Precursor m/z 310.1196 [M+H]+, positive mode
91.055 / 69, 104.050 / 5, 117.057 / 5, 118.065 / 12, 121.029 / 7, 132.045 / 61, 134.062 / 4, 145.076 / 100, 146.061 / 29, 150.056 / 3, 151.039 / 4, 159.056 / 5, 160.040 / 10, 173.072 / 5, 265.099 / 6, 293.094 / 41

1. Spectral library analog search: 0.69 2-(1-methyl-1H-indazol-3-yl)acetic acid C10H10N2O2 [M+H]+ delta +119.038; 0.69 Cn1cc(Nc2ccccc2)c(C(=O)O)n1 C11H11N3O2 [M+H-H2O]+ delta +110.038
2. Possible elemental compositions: C10H20F4NO3P (+2.0 ppm), C17H15N3O3 (+3.2 ppm), C15H12FN7 (-4.8 ppm), C12H24ClN3S2 (+7.5 ppm); 39 CHNOPSFCl formulas within 10 ppm
3. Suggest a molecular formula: C17H15N3O3
4. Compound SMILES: c1(Cc2ccccc2)noc(COc2ccccc2C(N)=O)n1
5. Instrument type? Bruker timsTOF Pro 2
6. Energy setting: 20 eV
